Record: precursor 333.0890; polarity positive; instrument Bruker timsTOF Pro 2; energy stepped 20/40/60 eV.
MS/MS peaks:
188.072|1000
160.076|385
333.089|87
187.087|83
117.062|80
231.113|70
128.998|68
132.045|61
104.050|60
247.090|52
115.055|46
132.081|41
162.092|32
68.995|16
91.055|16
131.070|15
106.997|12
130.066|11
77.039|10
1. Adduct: [M+H]+
2. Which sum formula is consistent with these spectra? C14H15F3N2O2S
3. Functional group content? amide, lactam, thioether, benzene ring, trifluoromethyl
4. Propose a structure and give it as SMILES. C(CSC(F)(F)F)NC(=O)c1cccc(N2CCCC2=O)c1
